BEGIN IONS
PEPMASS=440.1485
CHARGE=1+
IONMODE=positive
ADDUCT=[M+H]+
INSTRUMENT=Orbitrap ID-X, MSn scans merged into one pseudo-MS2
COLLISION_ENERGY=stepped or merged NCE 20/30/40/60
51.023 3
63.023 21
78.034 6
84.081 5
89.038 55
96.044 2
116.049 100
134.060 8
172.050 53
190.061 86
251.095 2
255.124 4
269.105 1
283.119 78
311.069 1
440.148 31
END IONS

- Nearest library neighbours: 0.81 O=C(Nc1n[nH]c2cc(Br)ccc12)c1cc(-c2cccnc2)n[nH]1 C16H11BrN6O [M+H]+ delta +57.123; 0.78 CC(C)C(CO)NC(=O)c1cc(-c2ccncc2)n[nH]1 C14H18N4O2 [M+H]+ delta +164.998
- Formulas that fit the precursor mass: C22H22ClN5O3 (+0.2 ppm), C15H32F2NO5PS2 (-3.5 ppm), C23H22F5NS (+4.4 ppm); 110 CHNOPSFCl formulas within 5 ppm
- MolecularFormula: C22H22ClN5O3
- Which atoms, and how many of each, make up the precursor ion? C22H23ClN5O3+
- What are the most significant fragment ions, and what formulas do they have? 283.119 C15H15N4O2+, 172.050 C9H6N3O+, 134.060 C8H8NO+, 116.049 C8H6N+, 89.038 C7H5+, 84.081 C5H10N+, 78.034 C5H4N+, 63.023 C5H3+
- Write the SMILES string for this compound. COc1ccc(Cl)cc1NC(=O)C1CCCN(C(=O)c2cc(-c3ccccn3)n[nH]2)C1
- Identify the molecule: N-(5-CHLORO-2-METHOXYPHENYL)-1-[5-(PYRIDIN-2-YL)-1H-PYRAZOLE-3-CARBONYL]PIPERIDINE-3-CARBOXAMIDE
